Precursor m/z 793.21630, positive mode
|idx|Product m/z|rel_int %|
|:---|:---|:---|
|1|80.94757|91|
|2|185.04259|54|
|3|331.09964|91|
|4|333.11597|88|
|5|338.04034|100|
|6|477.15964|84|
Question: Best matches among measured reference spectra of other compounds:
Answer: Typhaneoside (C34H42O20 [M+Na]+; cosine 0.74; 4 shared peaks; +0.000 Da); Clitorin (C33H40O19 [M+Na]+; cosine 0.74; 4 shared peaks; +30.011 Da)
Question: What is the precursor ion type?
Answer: [M+Na]+
Question: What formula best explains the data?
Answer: C34H42O20
Question: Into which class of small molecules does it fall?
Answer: Flavonoids / Flavonoid glycosides
Question: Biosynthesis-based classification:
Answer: Shikimates and Phenylpropanoids; Flavonoids; Flavonols
Question: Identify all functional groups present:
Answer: phenol; alcohol; methoxy; glycoside; benzene ring
Question: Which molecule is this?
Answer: Xanthorhamnin
Question: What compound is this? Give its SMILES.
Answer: COc1cc(O)c2c(=O)c(OC3OC(COC4OC(C)C(O)C(OC5OC(C)C(O)C(O)C5O)C4O)C(O)C(O)C3O)c(-c3ccc(O)c(O)c3)oc2c1
Question: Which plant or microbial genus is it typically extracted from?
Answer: Rhamnus
Question: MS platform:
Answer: Orbitrap ID-X
Question: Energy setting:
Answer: 45% (normalized)
